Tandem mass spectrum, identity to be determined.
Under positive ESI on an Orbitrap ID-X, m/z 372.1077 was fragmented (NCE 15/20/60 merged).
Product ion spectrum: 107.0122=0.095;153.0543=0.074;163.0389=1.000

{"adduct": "[M+H]+", "fragments": "163.0389 C9H7O3+, 153.0543 C8H9O3+, 107.0122 C6H3O2+", "formula": "C19H17NO7", "rdbe": "12", "groups": "ester, amide, methoxy, benzene ring", "smiles": "c1c(C(=O)Nc2cc(C(=O)OC)ccc2C(=O)OC)ccc2c1OCCO2"}
